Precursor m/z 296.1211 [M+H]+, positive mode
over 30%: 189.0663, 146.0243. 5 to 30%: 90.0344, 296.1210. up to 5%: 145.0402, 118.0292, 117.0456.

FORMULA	C14H15F2N3O2
FRAGMENTS	189.0663 C10H9N2O2+
SMILES	O=c1c2ccccc2nc(NC2CC(F)(F)C2)n1CCO
NAME	2-[(3,3-difluorocyclobutyl)amino]-3-(2-hydroxyethyl)-3,4-dihydroquinazolin-4-one
INSTRUMENT	Bruker timsTOF Pro 2
COLLISION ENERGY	stepped 20/40/60 eV
CCS	166.4
